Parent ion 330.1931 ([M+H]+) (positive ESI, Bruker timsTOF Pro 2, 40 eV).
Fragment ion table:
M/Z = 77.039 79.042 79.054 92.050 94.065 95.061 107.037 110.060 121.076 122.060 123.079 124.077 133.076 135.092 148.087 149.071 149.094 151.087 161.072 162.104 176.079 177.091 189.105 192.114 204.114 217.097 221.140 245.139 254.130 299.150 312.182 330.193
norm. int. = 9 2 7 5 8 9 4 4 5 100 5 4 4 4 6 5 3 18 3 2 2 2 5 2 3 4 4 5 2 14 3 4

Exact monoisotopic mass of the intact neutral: 329.1852
Ion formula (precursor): C17H24N5O2+
Which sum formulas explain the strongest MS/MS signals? 299.150 C16H19N4O2+, 151.087 C8H11N2O+, 149.071 C8H9N2O+, 148.087 C8H10N3+, 122.060 C7H8NO+, 95.061 C5H7N2+, 94.065 C6H8N+, 77.039 C6H5+
Determine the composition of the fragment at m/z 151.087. C8H11N2O+
Which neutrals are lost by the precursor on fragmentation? CH5N (methylamine) to 299.150
Determine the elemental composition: C17H23N5O2
Rings/DBs: 9
Groups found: amide; methoxy; tertiary amine; pyridine; pyrrolidine; pyrazole
Any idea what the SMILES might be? CNC(=O)C1CN(Cc2cccc(OC)n2)CC1c1cnn(C)c1
